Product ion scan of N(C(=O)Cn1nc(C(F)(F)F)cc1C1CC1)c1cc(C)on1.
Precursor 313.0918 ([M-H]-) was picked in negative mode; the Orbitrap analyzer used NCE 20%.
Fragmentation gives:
ProductMz,height [%],label
95.0245,2,C4H3N2O-
97.0401,100,C4H5N2O-
175.0480,29,C7H6F3N2-
214.0589,4,C9H7F3N3-
215.0429,12,
313.0910,19,C13H12F3N4O2-
